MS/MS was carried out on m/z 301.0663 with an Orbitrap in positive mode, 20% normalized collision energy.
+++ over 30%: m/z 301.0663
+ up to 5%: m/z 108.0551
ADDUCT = [M+H]+
CANDIDATE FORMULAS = C13H9FN6S (-1.1 ppm), C7H17ClN6OS2 (-1.2 ppm), C12H19ClF2S2 (+1.8 ppm), C8H12F3N4O3P (-3.0 ppm), C15H10ClFN4 (+4.1 ppm); 31 CHNOPSFCl formulas within 5 ppm
FORMULA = C13H9FN6S
SMILES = Cc1cc(-c2nnc3sc(-c4cccc(F)c4)nn23)n[nH]1
